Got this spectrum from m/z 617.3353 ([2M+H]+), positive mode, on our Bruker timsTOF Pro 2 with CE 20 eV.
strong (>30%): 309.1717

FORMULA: C18H20N4O
FRAGMENTS: 309.1717 C18H21N4O+
